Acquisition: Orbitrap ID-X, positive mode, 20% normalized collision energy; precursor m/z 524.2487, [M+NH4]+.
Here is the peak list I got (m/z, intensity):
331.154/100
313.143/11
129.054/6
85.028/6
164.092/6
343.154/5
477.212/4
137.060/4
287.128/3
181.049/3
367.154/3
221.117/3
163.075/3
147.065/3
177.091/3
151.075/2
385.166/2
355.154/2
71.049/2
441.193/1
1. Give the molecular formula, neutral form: C26H34O10
2. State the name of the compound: Icariside E4
3. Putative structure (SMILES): C1(CO)c2cc(CCCO)cc(OC)c2OC1c1ccc(OC2OC(C)C(O)C(O)C2O)c(OC)c1
4. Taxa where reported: Acer truncatum, Acer saccharum
